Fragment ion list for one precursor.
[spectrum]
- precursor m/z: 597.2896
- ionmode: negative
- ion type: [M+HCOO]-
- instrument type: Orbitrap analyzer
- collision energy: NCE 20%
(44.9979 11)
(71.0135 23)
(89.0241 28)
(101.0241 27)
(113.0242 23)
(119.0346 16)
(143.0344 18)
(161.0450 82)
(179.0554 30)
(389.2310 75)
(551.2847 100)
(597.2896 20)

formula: C29H44O10
smiles: CC12CCC(OC3OC(CO)C(O)C(O)C3O)CC1(O)CCC1C2CCC2(C)C(C3=CC(=O)OC3)CCC12O
main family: Apocynaceae
